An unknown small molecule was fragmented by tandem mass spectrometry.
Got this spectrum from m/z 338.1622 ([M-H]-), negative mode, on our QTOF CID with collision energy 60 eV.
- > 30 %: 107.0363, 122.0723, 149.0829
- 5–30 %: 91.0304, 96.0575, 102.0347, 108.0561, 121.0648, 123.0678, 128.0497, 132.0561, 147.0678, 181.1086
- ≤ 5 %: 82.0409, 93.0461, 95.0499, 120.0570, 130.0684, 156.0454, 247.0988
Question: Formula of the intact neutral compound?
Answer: C18H21N5O2
Question: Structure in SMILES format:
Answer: COC1CC(c2nc(C)n[nH]2)N(C(=O)CCc2ccc(C#N)cc2)C1
